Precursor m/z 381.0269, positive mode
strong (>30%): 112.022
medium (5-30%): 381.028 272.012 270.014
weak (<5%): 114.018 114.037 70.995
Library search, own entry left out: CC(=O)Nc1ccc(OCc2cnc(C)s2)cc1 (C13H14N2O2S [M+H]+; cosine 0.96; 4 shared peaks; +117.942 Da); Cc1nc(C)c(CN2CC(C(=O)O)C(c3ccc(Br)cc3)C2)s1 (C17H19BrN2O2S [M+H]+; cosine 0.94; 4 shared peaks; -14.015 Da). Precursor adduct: [M+H]+. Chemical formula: C16H17BrN2O2S. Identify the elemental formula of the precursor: C16H18BrN2O2S+. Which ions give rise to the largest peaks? 270.014 C11H13BrNO2+; 112.022 C5H6NS+. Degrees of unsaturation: 9. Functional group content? carboxylic acid; tertiary amine; benzene ring; pyrrolidine; thiazole; aryl bromide. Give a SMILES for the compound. Cc1ncc(CN2CC(C(=O)O)C(c3ccc(Br)cc3)C2)s1. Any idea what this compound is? (3S,4R)-4-(4-bromophenyl)-1-[(2-methyl-1,3-thiazol-5-yl)methyl]pyrrolidine-3-carboxylic acid. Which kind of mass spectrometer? Bruker timsTOF Pro 2. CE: 20 eV. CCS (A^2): 182.9.
